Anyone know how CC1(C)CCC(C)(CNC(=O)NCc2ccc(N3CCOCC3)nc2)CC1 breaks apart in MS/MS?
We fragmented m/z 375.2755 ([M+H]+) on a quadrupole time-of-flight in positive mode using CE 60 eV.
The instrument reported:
{92.0496, 52}
{106.0656, 90}
{121.0764, 45}
{132.0689, 75}
{133.0404, 104}
{133.0765, 128}
{134.0845, 268}
{174.0671, 43}
{176.0825, 1000}
{177.1030, 238}
{202.0982, 52}
{220.1089, 460}
